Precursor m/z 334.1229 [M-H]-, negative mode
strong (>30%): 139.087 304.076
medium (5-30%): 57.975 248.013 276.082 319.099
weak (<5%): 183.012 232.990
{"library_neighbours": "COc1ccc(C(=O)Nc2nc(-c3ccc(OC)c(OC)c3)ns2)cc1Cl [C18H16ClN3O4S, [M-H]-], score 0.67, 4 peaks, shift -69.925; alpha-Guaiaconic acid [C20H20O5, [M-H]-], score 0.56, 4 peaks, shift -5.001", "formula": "C16H21N3O3S", "smiles": "CCC(CC)C(=O)Nc1nnc(-c2ccc(OC)c(OC)c2)s1", "instrument": "Orbitrap ID-X", "collision_energy": "NCE 45"}
